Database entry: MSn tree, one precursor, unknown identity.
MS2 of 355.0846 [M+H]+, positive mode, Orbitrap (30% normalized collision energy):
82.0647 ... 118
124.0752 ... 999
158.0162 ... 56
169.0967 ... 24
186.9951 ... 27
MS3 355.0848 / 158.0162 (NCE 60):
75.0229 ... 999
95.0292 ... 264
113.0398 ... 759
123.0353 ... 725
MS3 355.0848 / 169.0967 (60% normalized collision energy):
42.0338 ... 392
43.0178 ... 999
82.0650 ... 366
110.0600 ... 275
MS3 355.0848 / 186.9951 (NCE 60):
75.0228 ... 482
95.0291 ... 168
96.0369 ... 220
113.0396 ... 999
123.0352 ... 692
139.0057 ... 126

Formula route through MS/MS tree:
C16H17ClFN2O4+, minus C9H11NO4 gives C7H6ClFN+
C16H17ClFN2O4+, minus C8H4ClFO2 gives C8H13N2O2+
C16H17ClFN2O4+, minus C8H12N2O2 gives C8H5ClFO2+
- Which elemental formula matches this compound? C16H16ClFN2O4
- Putative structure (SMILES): Cc1noc(C)c1C(C)C(=O)NC(C(=O)O)c1ccc(Cl)c(F)c1
